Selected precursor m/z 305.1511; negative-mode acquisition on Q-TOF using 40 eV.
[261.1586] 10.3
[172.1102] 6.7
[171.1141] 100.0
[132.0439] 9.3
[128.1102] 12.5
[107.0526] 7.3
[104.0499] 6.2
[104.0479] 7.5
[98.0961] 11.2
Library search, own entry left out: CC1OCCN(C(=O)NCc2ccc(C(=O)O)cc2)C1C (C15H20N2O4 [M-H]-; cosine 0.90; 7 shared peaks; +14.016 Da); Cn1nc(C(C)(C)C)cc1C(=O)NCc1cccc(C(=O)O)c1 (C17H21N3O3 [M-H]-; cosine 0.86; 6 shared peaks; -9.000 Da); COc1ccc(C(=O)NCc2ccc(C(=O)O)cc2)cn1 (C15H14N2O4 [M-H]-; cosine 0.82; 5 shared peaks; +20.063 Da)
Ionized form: [M-H]-
Determine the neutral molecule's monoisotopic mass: 306.1580
Formulas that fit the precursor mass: C16H22N2O4 (+1.4 ppm), C14H24F2N2OS (+2.1 ppm), C14H27O5P (-4.0 ppm), C11H23ClN6O2 (+4.2 ppm), C16H22F4O (-7.5 ppm); 24 CHNOPSFCl formulas within 10 ppm
Elemental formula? C16H22N2O4
Main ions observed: 128.1102 C7H14NO-, 107.0526 C7H7O-
RDBE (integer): 7
In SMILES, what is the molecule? CCCC1CN(C(=O)NCc2ccc(C(=O)O)cc2)CCO1
